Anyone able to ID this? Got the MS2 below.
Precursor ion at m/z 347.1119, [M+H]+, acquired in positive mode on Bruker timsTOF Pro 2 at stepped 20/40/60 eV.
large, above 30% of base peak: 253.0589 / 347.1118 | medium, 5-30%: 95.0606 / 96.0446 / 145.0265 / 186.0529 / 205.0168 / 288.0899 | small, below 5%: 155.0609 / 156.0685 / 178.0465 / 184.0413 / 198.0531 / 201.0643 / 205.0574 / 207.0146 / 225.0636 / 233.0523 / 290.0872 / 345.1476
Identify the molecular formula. C17H13F3N4O
Write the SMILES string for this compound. Cc1c(C(=O)Nc2ccncc2)cnn1-c1cccc(C(F)(F)F)c1
